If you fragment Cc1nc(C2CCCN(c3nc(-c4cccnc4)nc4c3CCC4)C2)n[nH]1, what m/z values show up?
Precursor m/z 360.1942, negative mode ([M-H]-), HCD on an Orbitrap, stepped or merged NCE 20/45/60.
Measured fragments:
[66.0345, 3], [95.0485, 34], [96.0564, 5], [107.0613, 4], [121.0531, 6], [121.0643, 6], [132.0565, 2], [136.0877, 17], [148.0878, 3], [209.0834, 8], [211.0989, 42], [228.0697, 8], [360.1945, 100]
